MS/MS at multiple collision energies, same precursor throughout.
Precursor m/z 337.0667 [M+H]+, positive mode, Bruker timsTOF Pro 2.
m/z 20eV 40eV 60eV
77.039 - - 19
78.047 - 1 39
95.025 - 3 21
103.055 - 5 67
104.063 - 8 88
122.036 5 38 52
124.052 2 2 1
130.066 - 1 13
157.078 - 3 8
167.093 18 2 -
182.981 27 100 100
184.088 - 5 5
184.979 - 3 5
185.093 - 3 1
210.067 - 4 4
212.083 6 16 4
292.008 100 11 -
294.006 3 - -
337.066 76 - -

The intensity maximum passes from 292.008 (C12H11BrN3O+) at low energy to 182.981 (C8H8Br+) at high energy.
Formula	C14H17BrN4O
Smiles	C(=O)(c1cn[nH]c1NCc1cccc(C)c1Br)N(C)C
